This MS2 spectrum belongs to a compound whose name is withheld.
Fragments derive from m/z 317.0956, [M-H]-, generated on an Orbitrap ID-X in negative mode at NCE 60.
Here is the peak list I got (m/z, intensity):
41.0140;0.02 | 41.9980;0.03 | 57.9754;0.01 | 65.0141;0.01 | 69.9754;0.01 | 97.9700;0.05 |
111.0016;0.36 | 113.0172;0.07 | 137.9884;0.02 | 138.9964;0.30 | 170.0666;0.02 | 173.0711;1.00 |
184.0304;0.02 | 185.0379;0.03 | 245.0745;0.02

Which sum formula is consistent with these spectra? C16H18N2O3S. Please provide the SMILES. CCOC(=O)c1sc(NC(=O)CCc2ccccc2)nc1C.
